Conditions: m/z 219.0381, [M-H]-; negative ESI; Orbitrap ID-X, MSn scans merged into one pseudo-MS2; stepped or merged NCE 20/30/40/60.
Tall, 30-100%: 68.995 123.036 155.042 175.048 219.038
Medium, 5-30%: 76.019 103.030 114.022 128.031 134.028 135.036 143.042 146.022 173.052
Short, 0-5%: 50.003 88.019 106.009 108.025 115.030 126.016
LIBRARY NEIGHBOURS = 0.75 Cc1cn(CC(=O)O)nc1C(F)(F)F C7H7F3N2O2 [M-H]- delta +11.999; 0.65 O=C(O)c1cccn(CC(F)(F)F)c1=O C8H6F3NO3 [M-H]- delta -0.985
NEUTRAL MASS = 220.0460
FORMULA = C8H7F3N2O2
PRECURSOR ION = C8H6F3N2O2-
NEUTRAL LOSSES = CO2 (carbon dioxide) to 175.048
SMILES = O=C(O)CNc1ccc(C(F)(F)F)cn1
